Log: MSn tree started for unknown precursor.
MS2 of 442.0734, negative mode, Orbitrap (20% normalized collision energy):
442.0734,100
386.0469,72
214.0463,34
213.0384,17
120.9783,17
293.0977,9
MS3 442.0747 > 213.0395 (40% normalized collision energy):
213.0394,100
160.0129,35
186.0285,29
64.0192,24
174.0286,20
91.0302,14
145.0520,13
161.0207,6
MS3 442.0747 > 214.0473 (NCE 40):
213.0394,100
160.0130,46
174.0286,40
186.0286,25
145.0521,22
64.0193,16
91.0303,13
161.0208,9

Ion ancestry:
C16H15F3N7OS2- -(C8H11N3OS2)-> C8H4F3N4-
Q: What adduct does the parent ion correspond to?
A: [M-H]-
Q: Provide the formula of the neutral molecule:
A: C16H16F3N7OS2
Q: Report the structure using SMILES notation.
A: CCC(=O)N(c1nnc(Sc2nn3c(C(F)(F)F)nnc3c(C)c2C)s1)C1CC1
